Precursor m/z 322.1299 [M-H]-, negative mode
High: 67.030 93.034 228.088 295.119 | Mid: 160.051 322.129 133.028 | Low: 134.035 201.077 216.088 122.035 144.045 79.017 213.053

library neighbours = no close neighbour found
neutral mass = 323.1382
candidate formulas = C14H23F2NO3S (+1.6 ppm), C13H22FNO7 (-2.6 ppm), C17H17N5O2 (-3.2 ppm), C10H22F4N3O2P (-4.3 ppm), C11H21F4NO5 (+4.9 ppm); 18 CHNOPSFCl formulas within 5 ppm
formula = C17H17N5O2
fragments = 228.088 C11H10N5O-; 93.034 C6H5O-; 67.030 C3H3N2-
smiles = N#Cc1nc(COc2ccccc2)oc1NCCCn1ccnc1
instrument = Orbitrap ID-X
collision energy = NCE 15%
